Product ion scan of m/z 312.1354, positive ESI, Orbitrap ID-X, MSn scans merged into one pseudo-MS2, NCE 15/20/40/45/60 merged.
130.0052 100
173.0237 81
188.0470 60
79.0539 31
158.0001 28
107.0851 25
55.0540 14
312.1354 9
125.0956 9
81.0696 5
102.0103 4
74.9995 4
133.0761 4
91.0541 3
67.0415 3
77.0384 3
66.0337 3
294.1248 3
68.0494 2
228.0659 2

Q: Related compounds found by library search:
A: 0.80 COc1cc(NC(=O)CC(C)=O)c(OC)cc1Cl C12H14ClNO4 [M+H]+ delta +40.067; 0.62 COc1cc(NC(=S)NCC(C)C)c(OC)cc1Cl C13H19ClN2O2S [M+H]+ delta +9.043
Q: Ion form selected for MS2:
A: [M+H]+
Q: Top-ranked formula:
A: C16H22ClNO3
Q: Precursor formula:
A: C16H23ClNO3+
Q: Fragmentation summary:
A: 188.0470 C8H11ClNO2+; 173.0237 C10H5O3+; 125.0956 C8H13O+; 107.0851 C8H11+; 91.0541 C7H7+; 81.0696 C6H9+; 79.0539 C6H7+; 55.0540 C4H7+
Q: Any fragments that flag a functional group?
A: 77.0384 = phenyl
Q: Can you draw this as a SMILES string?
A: COc1cc(NC(=O)CCC2CCCC2)c(OC)cc1Cl
